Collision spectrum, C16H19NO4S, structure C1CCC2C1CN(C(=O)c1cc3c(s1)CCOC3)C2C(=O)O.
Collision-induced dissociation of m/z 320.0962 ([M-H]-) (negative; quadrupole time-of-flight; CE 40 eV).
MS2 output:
109.0125:100 136.0769:3 137.0045:2 139.0223:61 194.0646:27 200.1082:51 246.0967:63 276.1060:4
